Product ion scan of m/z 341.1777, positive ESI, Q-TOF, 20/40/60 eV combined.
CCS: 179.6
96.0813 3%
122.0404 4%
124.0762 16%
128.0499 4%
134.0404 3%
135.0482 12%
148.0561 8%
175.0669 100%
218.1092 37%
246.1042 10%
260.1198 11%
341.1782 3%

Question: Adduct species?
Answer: [M+H]+
Question: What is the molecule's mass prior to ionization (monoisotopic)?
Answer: 340.1699
Question: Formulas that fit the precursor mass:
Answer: C19H21FN4O (+1.4 ppm), C9H19F3N10O (+2.6 ppm), C16H27F3O2S (+6.0 ppm), C15H27ClF2N2O2 (-7.3 ppm); 44 CHNOPSFCl formulas within 10 ppm
Question: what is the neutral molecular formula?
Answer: C19H21FN4O
Question: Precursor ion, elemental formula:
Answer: C19H22FN4O+
Question: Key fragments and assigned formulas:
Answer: 260.1198 C14H15FN3O+, 246.1042 C13H13FN3O+, 218.1092 C12H13FN3+, 175.0669 C10H8FN2+, 124.0762 C7H10NO+
Question: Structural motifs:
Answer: tertiary amine, benzene ring, morpholine, pyrazole, aryl fluoride
Question: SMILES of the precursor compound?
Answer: n1c(CN2CCOCC2c2cccn2C)ccn1-c1ccccc1F
